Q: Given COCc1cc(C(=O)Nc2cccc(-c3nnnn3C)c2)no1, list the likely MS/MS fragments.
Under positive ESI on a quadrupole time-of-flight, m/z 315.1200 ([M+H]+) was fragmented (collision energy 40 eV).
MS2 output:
strong (>30%): 159.0559 [C9H7N2O+]
medium (5-30%): 170.0718 132.0686 272.1042 90.0349 [C6H4N+] 180.0559
weak (<5%): 198.0669 140.0347 [C6H6NO3+] 225.0539 117.0453 145.0400 105.0583 144.0583 131.0609
